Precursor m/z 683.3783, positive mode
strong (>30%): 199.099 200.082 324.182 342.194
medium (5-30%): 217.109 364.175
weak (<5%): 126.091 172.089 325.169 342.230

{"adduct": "[2M+H]+", "formula": "C18H23N5O2", "fragments": "342.194 C18H24N5O2+, 324.182 C18H22N5O+, 217.109 C11H13N4O+, 200.082 C11H10N3O+, 199.099 C11H11N4+, 126.091 C7H12NO+", "rdbe": "10", "smiles": "CC1(C)NC(=O)CCC1NC(=O)CCc1nncn1-c1ccccc1", "instrument": "Bruker timsTOF Pro 2", "collision_energy": "60 eV", "ccs": "260.4"}
